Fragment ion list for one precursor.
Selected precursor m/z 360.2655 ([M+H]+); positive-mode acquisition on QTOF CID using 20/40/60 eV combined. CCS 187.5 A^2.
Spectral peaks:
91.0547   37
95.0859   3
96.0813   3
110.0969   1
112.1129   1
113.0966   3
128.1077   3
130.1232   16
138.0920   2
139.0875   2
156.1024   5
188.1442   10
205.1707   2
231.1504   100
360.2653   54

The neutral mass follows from [M+H]+ as 360.2655 - 1.0073 = 359.2582 Da.
Candidates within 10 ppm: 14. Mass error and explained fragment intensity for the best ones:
C21H33N3O2 +2.6 ppm, 100%
C11H31F2N9O2 +3.7 ppm, 63%
C16H34ClN7 +5.0 ppm, 58%
Consensus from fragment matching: C21H33N3O2 (+2.6 ppm error, RDBE 7).
Annotated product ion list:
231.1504 C14H19N2O+, loss of C7H15NO
188.1442 C13H18N+, loss of C8H16N2O2
156.1024 C8H14NO2+, loss of C13H20N2
130.1232 C7H16NO+, loss of C14H18N2O
113.0966 C7H13O+, loss of C14H21N3O
95.0859 C7H11+, loss of C14H23N3O2
91.0547 C7H7+, loss of C14H27N3O2; benzyl/tropylium
Structural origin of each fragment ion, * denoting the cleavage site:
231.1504 *C(=O)NCC1CCN(Cc2ccccc2)CC1
188.1442 *CC1CCN(Cc2ccccc2)CC1
156.1024 *C(=O)N1CCCC1(CC)CO
130.1232 *N1CCCC1(CC)CO
Assigned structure C1(CNC(=O)N2CCCC2(CC)CO)CCN(Cc2ccccc2)CC1; molecular formula C21H33N3O2.
